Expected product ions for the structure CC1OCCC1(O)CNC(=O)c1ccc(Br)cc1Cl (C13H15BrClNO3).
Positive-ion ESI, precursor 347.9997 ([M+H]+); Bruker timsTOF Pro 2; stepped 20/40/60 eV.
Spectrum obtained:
97.066|100% (C6H9O+)
108.984|14% (C6H2Cl+)
109.994|9% (C6H3Cl+)
216.906|91% (C7H3BrClO+)
216.914|19%
233.932|7% (C7H6BrClNO+)
259.948|12% (C9H8BrClNO+)
348.005|13%
